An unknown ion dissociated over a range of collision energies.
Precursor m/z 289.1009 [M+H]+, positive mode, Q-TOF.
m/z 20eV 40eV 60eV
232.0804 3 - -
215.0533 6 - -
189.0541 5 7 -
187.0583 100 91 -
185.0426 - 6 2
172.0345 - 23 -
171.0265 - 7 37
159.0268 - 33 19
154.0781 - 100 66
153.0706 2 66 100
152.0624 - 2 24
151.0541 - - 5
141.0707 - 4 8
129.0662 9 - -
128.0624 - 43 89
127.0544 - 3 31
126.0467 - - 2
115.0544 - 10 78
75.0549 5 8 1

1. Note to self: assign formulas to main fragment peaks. 187.0583 C12H11S+, 172.0345 C11H8S+, 171.0265 C11H7S+, 159.0268 C10H7S+, 128.0624 C10H8+, 127.0544 C10H7+
2. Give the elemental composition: C15H16N2O2S
3. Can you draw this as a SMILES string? CNC(=O)NC(=O)C(C)Sc1ccc2ccccc2c1
4. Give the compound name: 3-methyl-1-[2-(naphthalen-2-ylsulfanyl)propanoyl]urea
